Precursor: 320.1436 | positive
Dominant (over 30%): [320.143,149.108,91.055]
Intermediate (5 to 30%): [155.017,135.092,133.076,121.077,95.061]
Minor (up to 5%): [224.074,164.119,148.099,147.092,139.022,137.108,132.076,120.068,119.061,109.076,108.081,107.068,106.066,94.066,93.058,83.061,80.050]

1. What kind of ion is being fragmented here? [M+H]+
2. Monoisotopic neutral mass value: 319.1354
3. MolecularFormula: C16H21N3O2S
4. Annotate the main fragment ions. 155.017 C7H7O2S+; 149.108 C9H13N2+; 121.077 C7H9N2+; 95.061 C5H7N2+; 91.055 C7H7+
5. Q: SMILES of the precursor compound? S(=O)(=O)(c1ccc(C)cc1)N1CCCCC1c1cc(C)n[nH]1
6. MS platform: Bruker timsTOF Pro 2
7. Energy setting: 20/40/60 eV combined
8. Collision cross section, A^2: 175.4
